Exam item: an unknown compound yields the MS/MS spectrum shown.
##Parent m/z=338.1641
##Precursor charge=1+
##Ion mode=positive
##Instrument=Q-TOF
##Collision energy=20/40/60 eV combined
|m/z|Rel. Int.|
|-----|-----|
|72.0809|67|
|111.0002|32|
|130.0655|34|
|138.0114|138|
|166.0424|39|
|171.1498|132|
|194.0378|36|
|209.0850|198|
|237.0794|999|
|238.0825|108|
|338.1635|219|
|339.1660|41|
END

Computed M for [M+H]+: 338.1641 - 1.0073 = 337.1568
Accurate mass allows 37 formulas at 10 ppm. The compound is C17H24ClN3O2 (+3.3 ppm, 7 rings plus double bonds).
Explaining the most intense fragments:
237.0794 C12H14ClN2O+, loss of C5H11NO
209.0850 C11H14ClN2+, loss of C6H11NO2
194.0378 C10H9ClNO+, loss of C7H16N2O
171.1498 C9H19N2O+, loss of C8H6ClNO
166.0424 C9H9ClN+, loss of C8H16N2O2
138.0114 C7H5ClN+, loss of C10H20N2O2
72.0809 C4H10N+, loss of C13H15ClN2O2
Product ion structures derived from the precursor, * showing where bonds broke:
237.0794 *CN(C)C1CCN(c2ccccc2Cl)C1=O
194.0378 *C1CCN(c2ccccc2Cl)C1=O
171.1498 *CC(*)N(C)CC(=O)N(CC)CC
138.0114 *CN(*)c1ccccc1Cl
The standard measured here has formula C17H24ClN3O2 and structure N1(c2ccccc2Cl)CCC(N(C)CC(=O)N(CC)CC)C1=O.
